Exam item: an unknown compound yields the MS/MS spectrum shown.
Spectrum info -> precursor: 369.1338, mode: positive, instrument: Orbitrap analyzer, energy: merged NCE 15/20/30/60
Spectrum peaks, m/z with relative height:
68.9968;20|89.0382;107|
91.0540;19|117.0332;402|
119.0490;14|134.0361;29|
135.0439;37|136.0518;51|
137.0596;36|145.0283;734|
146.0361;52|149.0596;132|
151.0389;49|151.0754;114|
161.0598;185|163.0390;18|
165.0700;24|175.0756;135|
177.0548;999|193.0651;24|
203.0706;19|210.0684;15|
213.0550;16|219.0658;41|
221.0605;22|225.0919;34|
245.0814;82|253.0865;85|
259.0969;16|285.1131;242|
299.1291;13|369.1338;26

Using [M+H]+, the arithmetic 369.1338 - 1.0073 gives 368.1265 Da for M.
Candidates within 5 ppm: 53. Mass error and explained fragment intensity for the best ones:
C14H20N6O4S -0.4 ppm, 99%
C21H20O6 +1.5 ppm, 100%
C18H21FO7 -1.7 ppm, 96%
C19H22F2O3S +2.0 ppm, 97%
C16H21ClN4O4 +3.8 ppm, 95%
Preferred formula C21H20O6 -- +1.5 ppm, RDBE 12, strongest fragment support.
Fragment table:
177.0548 C10H9O3+, loss of C11H12O3; feruloyl acylium
175.0756 C11H11O2+, loss of C10H10O4
161.0598 C10H9O2+, loss of C11H12O4
145.0283 C9H5O2+, loss of C12H16O4
117.0332 C8H5O+, loss of C13H16O5
We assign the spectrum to curcumin, formula C21H20O6, SMILES COc1cc(C=CC(=O)CC(=O)C=Cc2ccc(O)c(OC)c2)ccc1O.
